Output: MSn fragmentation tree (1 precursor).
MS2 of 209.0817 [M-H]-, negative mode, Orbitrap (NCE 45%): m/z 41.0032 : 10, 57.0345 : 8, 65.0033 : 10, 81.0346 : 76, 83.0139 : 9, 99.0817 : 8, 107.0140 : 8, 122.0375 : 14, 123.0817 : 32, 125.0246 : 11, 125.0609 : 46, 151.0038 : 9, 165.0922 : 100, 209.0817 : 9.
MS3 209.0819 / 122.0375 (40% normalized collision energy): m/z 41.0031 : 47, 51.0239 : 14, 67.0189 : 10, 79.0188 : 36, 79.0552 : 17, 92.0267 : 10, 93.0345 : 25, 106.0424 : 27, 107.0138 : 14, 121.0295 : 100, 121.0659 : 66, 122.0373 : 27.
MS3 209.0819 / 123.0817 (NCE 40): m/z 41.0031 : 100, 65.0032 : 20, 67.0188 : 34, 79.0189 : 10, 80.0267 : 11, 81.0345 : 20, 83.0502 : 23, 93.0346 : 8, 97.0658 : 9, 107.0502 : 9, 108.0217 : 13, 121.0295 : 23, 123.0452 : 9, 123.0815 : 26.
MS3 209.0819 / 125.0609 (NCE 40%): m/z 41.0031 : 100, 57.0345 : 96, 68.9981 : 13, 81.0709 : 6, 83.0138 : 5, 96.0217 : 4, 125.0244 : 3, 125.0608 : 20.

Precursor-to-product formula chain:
C11H13O4-, minus C4H7O2 gives C7H6O2-
C11H13O4-, minus C4H4O2 gives C7H9O2-
1. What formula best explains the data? C11H14O4
2. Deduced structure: CC(C)CC(=O)c1c(O)cc(O)cc1O
3. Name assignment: phlorisovalerophenone
